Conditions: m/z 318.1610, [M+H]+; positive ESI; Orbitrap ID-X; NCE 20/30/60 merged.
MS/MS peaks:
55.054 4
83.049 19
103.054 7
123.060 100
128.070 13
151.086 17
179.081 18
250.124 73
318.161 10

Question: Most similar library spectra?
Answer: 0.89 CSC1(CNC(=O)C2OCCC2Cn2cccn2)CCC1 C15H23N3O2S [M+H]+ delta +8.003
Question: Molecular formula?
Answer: C17H20FN3O2
Question: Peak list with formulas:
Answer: 250.124 C14H17FNO2+, 179.081 C9H11N2O2+, 151.086 C8H11N2O+, 128.070 C6H10NO2+, 123.060 C8H8F+, 103.054 C8H7+, 83.049 C5H7O+, 55.054 C4H7+
Question: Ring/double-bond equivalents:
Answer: 9
Question: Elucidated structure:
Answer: Cc1ccc(CNC(=O)C2OCCC2Cn2cccn2)cc1F
